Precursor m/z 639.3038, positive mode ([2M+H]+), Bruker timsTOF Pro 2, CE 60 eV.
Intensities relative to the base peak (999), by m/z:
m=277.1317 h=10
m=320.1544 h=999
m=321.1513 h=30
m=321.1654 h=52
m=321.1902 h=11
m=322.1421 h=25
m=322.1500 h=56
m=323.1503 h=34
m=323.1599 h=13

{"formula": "C15H21N5OS", "fragments": "320.1544 C15H22N5OS+"}
